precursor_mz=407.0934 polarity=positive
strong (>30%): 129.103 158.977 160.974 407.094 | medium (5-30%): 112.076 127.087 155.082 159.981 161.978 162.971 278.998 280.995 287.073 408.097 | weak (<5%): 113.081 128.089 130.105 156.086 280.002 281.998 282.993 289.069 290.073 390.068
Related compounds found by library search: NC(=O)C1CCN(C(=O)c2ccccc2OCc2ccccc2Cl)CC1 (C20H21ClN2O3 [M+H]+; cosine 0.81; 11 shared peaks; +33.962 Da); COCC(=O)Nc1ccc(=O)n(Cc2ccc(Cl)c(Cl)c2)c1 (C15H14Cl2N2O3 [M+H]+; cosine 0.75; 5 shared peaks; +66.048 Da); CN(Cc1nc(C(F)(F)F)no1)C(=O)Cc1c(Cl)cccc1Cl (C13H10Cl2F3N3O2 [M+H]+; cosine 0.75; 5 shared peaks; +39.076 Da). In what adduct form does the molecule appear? [M+H]+. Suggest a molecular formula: C20H20Cl2N2O3. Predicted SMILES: NC(=O)C1CCN(C(=O)c2ccccc2OCc2ccc(Cl)cc2Cl)CC1. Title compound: 1-{2-[(2,4-dichlorophenyl)methoxy]benzoyl}piperidine-4-carboxamide. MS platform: Bruker timsTOF Pro 2. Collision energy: 20 eV. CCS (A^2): 190.4.
